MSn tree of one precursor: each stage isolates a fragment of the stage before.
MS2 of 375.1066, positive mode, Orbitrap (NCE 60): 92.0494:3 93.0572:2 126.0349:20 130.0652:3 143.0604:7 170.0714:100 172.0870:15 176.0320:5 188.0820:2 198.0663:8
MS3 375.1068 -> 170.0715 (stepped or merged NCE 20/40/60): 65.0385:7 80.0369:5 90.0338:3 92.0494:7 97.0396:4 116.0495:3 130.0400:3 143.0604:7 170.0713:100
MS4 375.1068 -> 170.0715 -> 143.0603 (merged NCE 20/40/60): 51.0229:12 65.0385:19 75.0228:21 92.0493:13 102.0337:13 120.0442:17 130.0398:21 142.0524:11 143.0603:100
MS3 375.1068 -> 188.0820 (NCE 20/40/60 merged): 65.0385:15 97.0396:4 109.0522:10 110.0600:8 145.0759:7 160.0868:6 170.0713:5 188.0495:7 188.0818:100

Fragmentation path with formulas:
C18H14F3N4O2+ -(C8H6F3NO2)-> C10H8N3+ -(CHN)-> C9H7N2+
adduct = [M+H]+
formula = C18H13F3N4O2
smiles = FC(F)Oc1ccc(NC(=O)c2cccc(Nc3ncccn3)c2)c(F)c1
